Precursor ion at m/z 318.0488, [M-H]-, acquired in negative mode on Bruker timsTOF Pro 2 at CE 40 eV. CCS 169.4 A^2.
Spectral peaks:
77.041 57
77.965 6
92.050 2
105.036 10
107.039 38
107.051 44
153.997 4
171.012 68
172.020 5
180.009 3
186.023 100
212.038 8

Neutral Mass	319.0548
Precursor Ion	C12H16NO5S2-
Fragments	212.038 C9H10NO3S-, 186.023 C7H8NO3S-, 171.012 C7H7O3S-, 107.051 C7H7O-, 107.039 C3H9NOS-, 105.036 C7H5O-, 77.965 NO2S-, 77.041 C6H5-
Formula	C12H17NO5S2
Rdbe	5
Groups	carboxylic acid; methoxy; sulfonamide; thioether; benzene ring
Smiles	COc1ccccc1S(=O)(=O)NC(CCSC)C(=O)O
